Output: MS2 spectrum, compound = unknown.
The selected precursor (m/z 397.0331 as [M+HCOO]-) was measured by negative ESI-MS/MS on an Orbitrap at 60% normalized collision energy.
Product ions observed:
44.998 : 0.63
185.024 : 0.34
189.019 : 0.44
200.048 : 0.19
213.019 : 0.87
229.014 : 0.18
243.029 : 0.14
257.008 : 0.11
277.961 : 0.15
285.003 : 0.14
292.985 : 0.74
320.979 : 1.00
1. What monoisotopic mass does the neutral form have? 352.0350
2. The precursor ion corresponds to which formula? C17H14ClO9-
3. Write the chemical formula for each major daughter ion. 320.979 C14H6ClO7-; 292.985 C13H6ClO6-; 243.029 C13H7O5-; 229.014 C12H5O5-; 213.019 C12H5O4-; 200.048 C12H8O3-; 189.019 C10H5O4-; 185.024 C11H5O3-
4. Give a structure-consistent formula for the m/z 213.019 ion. C12H5O4-
5. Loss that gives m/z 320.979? C3H8O2
6. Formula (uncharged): C16H13ClO7
7. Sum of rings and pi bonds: 10
8. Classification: Phenylpropanoids and polyketides > Isocoumarins and derivatives
9. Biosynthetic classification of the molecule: Shikimates and Phenylpropanoids / Coumarins / Isocoumarins
10. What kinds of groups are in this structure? ketone; phenol; alcohol; methoxy; benzene ring
11. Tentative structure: COC1=C(Cl)C(C)(O)c2c(oc(=O)c3c(O)cc(OC)cc23)C1=O
12. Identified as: (1R)-2-chloro-1,7-dihydroxy-3,9-dimethoxy-1-methylbenzo[c]chromene-4,6-dione
